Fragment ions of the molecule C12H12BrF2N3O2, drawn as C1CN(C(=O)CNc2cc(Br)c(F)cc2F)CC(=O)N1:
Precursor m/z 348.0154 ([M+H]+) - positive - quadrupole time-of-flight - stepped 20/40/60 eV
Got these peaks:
72.045, 3
94.022, 3
101.071, 31
121.033, 8
140.031, 7
141.039, 9
172.941, 8
200.946, 2
219.957, 100
290.995, 2
320.021, 3
348.016, 8
CCS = 171.3
